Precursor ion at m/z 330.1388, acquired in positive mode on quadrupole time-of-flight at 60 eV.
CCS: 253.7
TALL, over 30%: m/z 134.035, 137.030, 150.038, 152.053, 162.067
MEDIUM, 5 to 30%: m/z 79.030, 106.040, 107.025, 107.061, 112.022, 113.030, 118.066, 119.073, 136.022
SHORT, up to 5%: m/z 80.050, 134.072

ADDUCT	[M+H]+
NEUTRAL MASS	329.1310
CANDIDATE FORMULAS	C16H19N5OS (+1.5 ppm), C11H14F3N9 (-2.7 ppm), C14H24N3O2PS (-3.5 ppm), C18H20ClN3O (+6.2 ppm); 45 CHNOPSFCl formulas within 10 ppm
FORMULA	C16H19N5OS
SMILES	Cc1csc(C(NC(=O)Nc2cnc(C3CC3)nc2)C2CC2)n1
